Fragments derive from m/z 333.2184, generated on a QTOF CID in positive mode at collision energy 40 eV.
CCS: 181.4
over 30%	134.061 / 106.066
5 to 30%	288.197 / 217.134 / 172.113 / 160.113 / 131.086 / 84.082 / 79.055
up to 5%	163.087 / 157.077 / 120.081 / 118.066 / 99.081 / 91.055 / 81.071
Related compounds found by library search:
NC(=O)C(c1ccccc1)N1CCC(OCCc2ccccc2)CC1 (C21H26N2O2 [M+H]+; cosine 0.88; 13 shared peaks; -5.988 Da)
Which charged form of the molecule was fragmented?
[M+H]+
Exact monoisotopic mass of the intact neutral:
332.2100
Which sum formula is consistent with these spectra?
C19H28N2O3
Ring/double-bond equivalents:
7
Substance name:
2-{4-[(oxan-2-yl)methoxy]piperidin-1-yl}-2-phenylacetamide
Top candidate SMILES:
C1CN(C(C(N)=O)c2ccccc2)CCC1OCC1CCCCO1
